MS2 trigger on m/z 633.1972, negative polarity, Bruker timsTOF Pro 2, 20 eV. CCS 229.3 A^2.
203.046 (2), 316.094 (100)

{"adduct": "[2M-H]-", "formula": "C15H15N3O5", "fragments": "316.094 C15H14N3O5-", "rdbe": "10", "smiles": "Cc1nc(-c2cccc(C(=O)N3CCOCC3C(=O)O)c2)no1"}
